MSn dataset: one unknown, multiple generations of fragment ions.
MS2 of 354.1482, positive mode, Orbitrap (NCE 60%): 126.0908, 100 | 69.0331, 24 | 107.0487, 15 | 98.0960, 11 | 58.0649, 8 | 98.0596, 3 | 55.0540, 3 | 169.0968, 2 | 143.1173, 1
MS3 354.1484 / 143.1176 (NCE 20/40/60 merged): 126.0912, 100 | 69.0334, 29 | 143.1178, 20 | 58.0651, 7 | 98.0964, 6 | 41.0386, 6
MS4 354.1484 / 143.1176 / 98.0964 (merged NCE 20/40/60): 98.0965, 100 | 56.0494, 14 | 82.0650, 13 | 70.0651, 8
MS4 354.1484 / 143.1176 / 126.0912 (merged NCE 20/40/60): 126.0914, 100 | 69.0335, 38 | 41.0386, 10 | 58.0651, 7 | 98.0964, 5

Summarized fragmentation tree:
C16H24N3O4S+, minus C9H9NO3S gives C7H15N2O+, minus CH3NO gives C6H12N+
C16H24N3O4S+, minus C9H9NO3S gives C7H15N2O+, minus H3N gives C7H12NO+
What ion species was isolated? [M+H]+
Suggest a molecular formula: C16H23N3O4S
Translate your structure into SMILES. CC(CN1CCCC1=O)NC(=O)NCc1ccc(S(C)(=O)=O)cc1
What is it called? 1-[(4-methanesulfonylphenyl)methyl]-3-[1-(2-oxopyrrolidin-1-yl)propan-2-yl]urea
